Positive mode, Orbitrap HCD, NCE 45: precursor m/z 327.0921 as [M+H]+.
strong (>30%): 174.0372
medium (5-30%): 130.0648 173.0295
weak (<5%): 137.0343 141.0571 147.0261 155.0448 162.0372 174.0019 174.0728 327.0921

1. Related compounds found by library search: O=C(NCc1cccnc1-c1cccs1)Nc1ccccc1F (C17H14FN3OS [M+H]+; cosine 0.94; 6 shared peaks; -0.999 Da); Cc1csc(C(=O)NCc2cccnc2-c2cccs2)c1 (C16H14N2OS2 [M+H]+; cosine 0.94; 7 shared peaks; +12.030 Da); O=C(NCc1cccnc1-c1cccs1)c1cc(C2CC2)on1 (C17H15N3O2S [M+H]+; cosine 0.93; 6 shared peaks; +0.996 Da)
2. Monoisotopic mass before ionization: 326.0837
3. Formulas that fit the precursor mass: C14H21Cl2FO3 (-1.1 ppm), C14H19N2O3PS (-1.8 ppm), C16H14N4O2S (+3.3 ppm), C23H15Cl (-4.3 ppm), C8H10F4N8O2 (-4.5 ppm); 40 CHNOPSFCl formulas within 5 ppm
4. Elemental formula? C16H14N4O2S
5. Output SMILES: Cn1nc(C(=O)NCc2cccnc2-c2cccs2)ccc1=O
